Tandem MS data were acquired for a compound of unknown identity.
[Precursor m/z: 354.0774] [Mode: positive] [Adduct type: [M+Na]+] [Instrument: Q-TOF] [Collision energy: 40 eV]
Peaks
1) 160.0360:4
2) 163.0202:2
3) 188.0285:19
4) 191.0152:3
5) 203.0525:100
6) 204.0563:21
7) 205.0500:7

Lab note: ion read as [M+Na]+, so M = 354.0774 - 22.9892 = 331.0882 Da.
Taking C17H17NO4S from the 67 candidates at 10 ppm (+1.1 ppm error, RDBE 10).
The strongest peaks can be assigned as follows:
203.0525 C12H11OS+, loss of C5H6NNaO3
188.0285 C11H8OS+, loss of C6H9NNaO3
The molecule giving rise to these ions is COc1ccc(-c2ccc(CNC(=O)C3(C(=O)O)CC3)s2)cc1 (C17H17NO4S).
